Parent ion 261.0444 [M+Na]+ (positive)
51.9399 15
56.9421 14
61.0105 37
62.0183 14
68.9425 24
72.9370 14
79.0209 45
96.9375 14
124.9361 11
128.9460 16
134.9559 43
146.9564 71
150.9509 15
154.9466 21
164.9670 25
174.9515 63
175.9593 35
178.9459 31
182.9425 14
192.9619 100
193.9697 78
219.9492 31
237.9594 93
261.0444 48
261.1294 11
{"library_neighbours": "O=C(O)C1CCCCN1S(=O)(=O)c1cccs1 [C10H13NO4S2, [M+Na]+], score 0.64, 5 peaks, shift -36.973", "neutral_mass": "238.0554", "formula": "C11H8F2N2O2", "instrument": "Orbitrap ID-X, MSn scans merged into one pseudo-MS2", "collision_energy": "stepped or merged NCE 15/20/40/60"}
